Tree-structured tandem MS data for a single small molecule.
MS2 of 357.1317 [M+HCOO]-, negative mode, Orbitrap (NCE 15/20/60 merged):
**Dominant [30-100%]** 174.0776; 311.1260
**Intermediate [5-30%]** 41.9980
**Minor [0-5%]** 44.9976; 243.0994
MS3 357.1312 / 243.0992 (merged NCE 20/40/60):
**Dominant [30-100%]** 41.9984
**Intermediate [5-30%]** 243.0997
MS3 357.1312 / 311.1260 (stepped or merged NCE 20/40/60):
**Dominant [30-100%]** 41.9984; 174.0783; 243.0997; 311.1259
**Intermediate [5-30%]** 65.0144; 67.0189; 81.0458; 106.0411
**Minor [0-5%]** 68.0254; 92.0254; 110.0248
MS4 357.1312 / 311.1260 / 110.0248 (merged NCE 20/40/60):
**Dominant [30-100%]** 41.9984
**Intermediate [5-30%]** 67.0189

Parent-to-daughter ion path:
C16H17N6O4-, minus C5H6O3 gives C11H11N6O-
C16H17N6O4-, minus CH2O2 gives C15H15N6O2-, minus C10H11N5 gives C5H4NO2-
Formula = C15H16N6O2
Smiles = Cc1nccn1-c1cc(NCCNC(=O)c2ccco2)ncn1
